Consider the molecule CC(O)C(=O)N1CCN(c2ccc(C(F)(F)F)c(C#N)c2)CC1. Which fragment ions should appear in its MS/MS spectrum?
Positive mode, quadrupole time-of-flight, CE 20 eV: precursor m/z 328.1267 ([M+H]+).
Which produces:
above 30% of base peak: 256.1060	328.1273
5-30%: 189.0773	254.0908	282.1219
below 5%: 216.0933	236.1005	285.0847
Collision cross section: 176.5
